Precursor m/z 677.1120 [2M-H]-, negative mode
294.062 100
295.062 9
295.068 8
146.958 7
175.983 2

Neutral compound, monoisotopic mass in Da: 339.0599. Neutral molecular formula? C15H17NO4S2. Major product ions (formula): 146.958 C4H3O2S2-. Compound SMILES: Cc1ccccc1C(C)N(C)S(=O)(=O)c1csc(C(=O)O)c1. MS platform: Bruker timsTOF Pro 2. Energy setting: 40 eV. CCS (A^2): 288.2.
